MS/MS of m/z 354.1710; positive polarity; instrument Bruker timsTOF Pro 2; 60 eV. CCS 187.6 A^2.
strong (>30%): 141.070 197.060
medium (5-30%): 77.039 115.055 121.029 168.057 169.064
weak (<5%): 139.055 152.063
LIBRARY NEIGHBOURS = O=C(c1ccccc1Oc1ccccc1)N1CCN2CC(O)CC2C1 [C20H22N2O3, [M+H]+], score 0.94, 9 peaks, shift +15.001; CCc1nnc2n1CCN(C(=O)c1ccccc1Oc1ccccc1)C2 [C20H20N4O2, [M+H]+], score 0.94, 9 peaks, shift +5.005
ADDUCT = [M+H]+
CANDIDATE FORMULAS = C21H23NO4 (+2.9 ppm), C13H25ClF5N3 (-5.6 ppm), C16H29F2NOS2 (-6.1 ppm), C10H23N7O7 (-6.2 ppm); 50 CHNOPSFCl formulas within 10 ppm
FORMULA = C21H23NO4
FRAGMENTS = 197.060 C13H9O2+, 141.070 C11H9+, 77.039 C6H5+
SMILES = CCOC(=O)C1CCN(C(=O)c2ccccc2Oc2ccccc2)CC1
